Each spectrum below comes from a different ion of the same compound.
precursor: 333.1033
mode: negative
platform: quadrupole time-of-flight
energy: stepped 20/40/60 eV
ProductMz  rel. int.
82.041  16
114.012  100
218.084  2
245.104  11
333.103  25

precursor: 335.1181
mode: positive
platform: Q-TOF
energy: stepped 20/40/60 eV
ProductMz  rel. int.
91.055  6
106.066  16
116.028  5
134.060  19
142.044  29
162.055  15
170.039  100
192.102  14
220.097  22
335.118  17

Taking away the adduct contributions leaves 334.1106 from 333.1033 as [M-H]-; 334.1108 from 335.1181 as [M+H]+.
1. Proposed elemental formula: C15H18N4O3S
2. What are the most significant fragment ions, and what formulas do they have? from the [M-H]- precursor, 114.012 C3H4N3S-, 82.041 C3H4N3-
3. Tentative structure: CC(Sc1nncn1C)C(=O)Nc1ccc2c(c1)OCCCO2
